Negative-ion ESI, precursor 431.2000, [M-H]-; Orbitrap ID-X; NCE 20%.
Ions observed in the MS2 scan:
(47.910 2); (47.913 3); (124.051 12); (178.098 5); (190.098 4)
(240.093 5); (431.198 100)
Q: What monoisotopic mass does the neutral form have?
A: 432.2074
Q: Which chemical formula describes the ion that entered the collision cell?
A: C24H24FN6O-
Q: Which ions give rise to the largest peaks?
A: 240.093 C14H11FN3-, 190.098 C10H12N3O-, 124.051 C5H6N3O-
Q: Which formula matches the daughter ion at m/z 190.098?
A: C10H12N3O-
Q: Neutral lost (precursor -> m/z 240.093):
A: C10H13N3O
Q: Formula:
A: C24H25FN6O
Q: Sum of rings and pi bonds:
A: 15
Q: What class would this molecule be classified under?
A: Organoheterocyclic compounds / Benzimidazoles
Q: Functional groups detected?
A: benzene ring, piperidine, imidazole, pyrimidine, aryl fluoride
Q: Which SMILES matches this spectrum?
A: CN(c1nccc(=O)[nH]1)C1CCN(c2nc3ccccc3n2Cc2ccc(F)cc2)CC1
Q: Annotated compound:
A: Mizolastine
